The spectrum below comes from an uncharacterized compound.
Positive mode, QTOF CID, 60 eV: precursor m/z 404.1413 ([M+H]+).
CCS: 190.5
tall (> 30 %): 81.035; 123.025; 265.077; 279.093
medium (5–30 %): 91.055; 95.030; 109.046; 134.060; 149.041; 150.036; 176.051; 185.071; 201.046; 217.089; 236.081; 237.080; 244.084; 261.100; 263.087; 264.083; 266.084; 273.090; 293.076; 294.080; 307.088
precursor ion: C23H19FN3O3+
fragments: 279.093 C17H12FN2O+; 265.077 C16H10FN2O+; 264.083 C17H11FNO+; 185.071 C11H9N2O+; 109.046 C7H6F+
formula: C23H18FN3O3
rdbe: 16
smiles: Cc1ccc(O)c(-c2n[nH]c3c2C(c2ccccc2F)N(Cc2ccco2)C3=O)c1
name: 4-(2-fluorophenyl)-5-[(furan-2-yl)methyl]-3-(2-hydroxy-5-methylphenyl)-1H,4H,5H,6H-pyrrolo[3,4-c]pyrazol-6-one
